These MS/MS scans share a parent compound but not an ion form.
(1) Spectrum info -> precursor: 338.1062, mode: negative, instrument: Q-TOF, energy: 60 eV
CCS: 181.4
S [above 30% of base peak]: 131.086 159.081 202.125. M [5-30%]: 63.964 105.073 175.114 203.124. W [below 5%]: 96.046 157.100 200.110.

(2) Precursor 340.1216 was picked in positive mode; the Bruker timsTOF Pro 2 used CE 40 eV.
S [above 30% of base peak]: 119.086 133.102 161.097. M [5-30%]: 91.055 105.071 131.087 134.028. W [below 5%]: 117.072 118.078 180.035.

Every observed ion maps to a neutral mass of 339.1135 from 338.1062 as [M-H]-, 339.1143 from 340.1216 as [M+H]+.
FORMULA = C16H21NO5S
FRAGMENTS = from the [M-H]- precursor, 175.114 C12H15O-, 159.081 C11H11O-, 131.086 C10H11-, 63.964 O2S-
SMILES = Cc1cc(C)cc(CCC(=O)N2CCS(=O)(=O)CC2C(=O)O)c1
